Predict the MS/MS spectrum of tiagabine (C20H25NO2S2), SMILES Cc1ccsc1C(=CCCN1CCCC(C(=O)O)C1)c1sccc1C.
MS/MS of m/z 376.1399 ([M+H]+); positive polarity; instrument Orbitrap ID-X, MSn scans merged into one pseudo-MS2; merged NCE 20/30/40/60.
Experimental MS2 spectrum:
149.042 100 C9H9S+
247.061 79 C14H15S2+
111.026 65
376.139 49 C20H26NO2S2+
115.054 46
134.018 28 C8H6S+
278.121 27 C15H20NO2S+
168.102 26
